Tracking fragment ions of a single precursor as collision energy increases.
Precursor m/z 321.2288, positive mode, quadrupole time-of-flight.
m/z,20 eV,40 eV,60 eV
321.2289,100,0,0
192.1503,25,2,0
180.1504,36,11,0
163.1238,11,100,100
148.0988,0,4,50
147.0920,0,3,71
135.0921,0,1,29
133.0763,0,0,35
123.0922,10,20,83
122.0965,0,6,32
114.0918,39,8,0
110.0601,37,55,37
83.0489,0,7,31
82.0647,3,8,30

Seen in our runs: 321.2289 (C17H29N4O2+) tops the low-energy scan, 163.1238 (C10H15N2+) tops the high-energy scan.
1. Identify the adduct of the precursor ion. [M+H]+
2. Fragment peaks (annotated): 192.1503 C11H18N3+, 180.1504 C10H18N3+, 163.1238 C10H15N2+, 148.0988 C9H12N2+, 147.0920 C9H11N2+, 135.0921 C8H11N2+, 133.0763 C8H9N2+, 123.0922 C7H11N2+
3. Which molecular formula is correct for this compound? C17H28N4O2
4. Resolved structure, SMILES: COC1(C(=O)N2CCCC2c2c(C)nn(C)c2C)CCNCC1
